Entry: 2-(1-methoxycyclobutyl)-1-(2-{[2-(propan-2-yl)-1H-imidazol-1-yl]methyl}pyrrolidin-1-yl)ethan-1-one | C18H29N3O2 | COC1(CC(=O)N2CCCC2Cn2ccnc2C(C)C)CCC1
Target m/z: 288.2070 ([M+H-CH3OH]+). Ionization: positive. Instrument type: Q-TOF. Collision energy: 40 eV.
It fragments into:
Ion m/z	Rel. Int.
67.054	3
80.050	2
82.067	9
84.081	17
107.046	3
120.068	2
150.092	100
178.124	43
